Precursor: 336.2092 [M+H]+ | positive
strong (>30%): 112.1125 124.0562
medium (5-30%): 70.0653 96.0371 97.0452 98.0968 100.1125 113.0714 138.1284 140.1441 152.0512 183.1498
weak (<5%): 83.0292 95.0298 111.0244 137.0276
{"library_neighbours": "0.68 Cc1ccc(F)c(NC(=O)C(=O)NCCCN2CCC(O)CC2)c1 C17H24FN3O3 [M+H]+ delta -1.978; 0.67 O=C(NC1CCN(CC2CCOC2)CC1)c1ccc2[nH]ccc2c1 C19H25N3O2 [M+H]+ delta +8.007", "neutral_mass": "335.2009", "formula": "C18H26FN3O2", "fragments": "183.1498 C10H19N2O+, 152.0512 C8H7FNO+, 124.0562 C7H7FN+, 113.0714 C5H9N2O+, 112.1125 C7H14N+", "smiles": "CC1CCN(CCCNC(=O)C(=O)N(C)c2ccc(F)cc2)CC1", "instrument": "Bruker timsTOF Pro 2", "collision_energy": "60 eV", "ccs": "174.9"}
